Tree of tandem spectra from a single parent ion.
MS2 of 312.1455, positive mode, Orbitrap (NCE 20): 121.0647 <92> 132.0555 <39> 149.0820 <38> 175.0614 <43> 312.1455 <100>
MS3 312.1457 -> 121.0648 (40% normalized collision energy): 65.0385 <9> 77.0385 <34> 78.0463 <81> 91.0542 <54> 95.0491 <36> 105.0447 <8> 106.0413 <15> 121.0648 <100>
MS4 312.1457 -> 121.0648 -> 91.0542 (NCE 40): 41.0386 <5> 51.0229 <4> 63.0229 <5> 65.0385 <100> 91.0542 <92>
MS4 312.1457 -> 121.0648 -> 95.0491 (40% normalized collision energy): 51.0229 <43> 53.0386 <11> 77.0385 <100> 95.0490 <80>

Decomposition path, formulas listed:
C16H18N5O2+ -(C8H9N5O)-> C8H9O+ -(CH2O)-> C7H7+
C16H18N5O2+ -(C8H9N5O)-> C8H9O+ -(C2H2)-> C6H7O+
{"adduct": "[M+H]+", "formula": "C16H17N5O2", "smiles": "COc1ccc(CNC(=O)NCc2nnc3ccccn23)cc1"}
